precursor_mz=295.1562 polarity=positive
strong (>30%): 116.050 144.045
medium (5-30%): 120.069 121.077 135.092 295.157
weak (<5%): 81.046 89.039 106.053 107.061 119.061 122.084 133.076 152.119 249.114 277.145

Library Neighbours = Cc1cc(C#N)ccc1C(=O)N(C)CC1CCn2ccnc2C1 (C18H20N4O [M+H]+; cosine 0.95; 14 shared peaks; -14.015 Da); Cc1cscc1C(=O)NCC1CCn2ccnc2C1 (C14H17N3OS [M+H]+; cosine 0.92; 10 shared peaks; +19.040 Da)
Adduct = [M+H]+
Formula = C17H18N4O
Precursor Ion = C17H19N4O+
Smiles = Cc1cc(C#N)ccc1C(=O)NCC1CCn2ccnc2C1
Instrument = Bruker timsTOF Pro 2
Collision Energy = 40 eV
Ccs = 175.7
